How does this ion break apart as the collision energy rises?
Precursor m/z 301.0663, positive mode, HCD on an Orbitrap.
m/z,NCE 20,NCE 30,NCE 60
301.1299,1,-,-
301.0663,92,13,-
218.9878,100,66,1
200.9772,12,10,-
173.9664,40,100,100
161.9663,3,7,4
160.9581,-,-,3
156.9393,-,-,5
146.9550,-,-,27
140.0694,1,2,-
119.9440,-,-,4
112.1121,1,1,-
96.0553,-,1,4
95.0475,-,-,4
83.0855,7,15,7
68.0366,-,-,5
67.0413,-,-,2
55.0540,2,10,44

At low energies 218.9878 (C5H8BrN4O+) dominates the spectrum; 173.9664 (C4H5BrN3+) does so at high energies.
1. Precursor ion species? [M+H]+
2. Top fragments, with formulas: 218.9878 C5H8BrN4O+, 200.9772 C5H6BrN4+, 173.9664 C4H5BrN3+, 146.9550 C3H4BrN2+, 83.0855 C6H11+, 55.0540 C4H7+
3. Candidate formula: C11H17BrN4O
4. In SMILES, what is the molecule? Nc1nn(CC(=O)NC2CCCCC2)cc1Br
